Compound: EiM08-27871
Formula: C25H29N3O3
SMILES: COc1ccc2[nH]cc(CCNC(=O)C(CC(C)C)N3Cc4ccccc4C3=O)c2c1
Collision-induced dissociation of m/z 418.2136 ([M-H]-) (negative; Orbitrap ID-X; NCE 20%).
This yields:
mz,intensity,formula
245.127,145,C14H17N2O2-
403.187,64,C24H25N3O3-
418.211,999,C25H28N3O3-
